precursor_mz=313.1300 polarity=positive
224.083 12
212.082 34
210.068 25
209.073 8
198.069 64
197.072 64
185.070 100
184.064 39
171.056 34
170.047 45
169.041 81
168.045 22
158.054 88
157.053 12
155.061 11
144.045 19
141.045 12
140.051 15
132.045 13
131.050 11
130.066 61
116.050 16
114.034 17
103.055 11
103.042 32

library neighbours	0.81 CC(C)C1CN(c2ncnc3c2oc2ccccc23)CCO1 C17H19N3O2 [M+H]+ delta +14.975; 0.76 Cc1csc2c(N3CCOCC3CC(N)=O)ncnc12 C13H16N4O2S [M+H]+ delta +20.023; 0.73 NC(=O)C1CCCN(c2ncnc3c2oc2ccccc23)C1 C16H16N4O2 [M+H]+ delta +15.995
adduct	[M+H]+
formula	C16H16N4O3
smiles	NC(=O)CC1COCCN1c1ncnc2c1oc1ccccc12
instrument	Bruker timsTOF Pro 2
collision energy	60 eV
ccs	169.3
